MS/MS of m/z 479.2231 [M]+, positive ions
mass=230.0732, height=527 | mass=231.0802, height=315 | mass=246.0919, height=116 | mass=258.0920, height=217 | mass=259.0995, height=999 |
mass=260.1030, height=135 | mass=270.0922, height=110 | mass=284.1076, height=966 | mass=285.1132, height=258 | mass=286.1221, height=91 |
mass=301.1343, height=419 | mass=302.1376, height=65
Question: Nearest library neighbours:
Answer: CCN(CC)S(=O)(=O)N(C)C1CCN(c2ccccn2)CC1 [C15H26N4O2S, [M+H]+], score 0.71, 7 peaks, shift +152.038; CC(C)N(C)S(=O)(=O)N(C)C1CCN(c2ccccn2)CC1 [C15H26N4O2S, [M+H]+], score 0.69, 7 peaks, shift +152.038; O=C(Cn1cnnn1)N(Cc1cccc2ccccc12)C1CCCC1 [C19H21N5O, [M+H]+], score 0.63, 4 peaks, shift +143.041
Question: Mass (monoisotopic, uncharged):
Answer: 479.2243
Question: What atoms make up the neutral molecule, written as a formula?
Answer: C27H33N3O3S
Question: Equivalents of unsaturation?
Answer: 13
Question: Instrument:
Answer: Orbitrap ID-X
Question: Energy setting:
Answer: 60% (normalized)
